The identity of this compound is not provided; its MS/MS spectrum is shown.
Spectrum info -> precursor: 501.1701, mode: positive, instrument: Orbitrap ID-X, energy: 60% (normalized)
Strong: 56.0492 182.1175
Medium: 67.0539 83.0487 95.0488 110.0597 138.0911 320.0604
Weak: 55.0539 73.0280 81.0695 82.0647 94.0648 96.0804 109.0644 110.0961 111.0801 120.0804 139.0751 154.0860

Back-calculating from [M+H]+, 501.1701 - 1.0073 yields a neutral mass of 500.1628 Da.
Formula: C25H26ClFN4O4, +0.3 ppm, RDBE 14 (one of 205 candidates at 5 ppm).
Breaking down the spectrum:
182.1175 C10H16NO2+, loss of C15H11ClFN3O2
138.0911 C8H12NO+, loss of C17H15ClFN3O3
110.0597 C6H8NO+, loss of C19H19ClFN3O3
95.0488 C6H7O+, loss of C19H20ClFN4O3
83.0487 C5H7O+, loss of C20H20ClFN4O3
67.0539 C5H7+, loss of C20H20ClFN4O4
56.0492 C3H6N+, loss of C22H21ClFN3O4
It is Simotinib, C25H26ClFN4O4; SMILES string COc1cc2ncnc(Nc3ccc(F)c(Cl)c3)c2cc1OCCN1CC2(CC2)C2(C1)OCCO2.
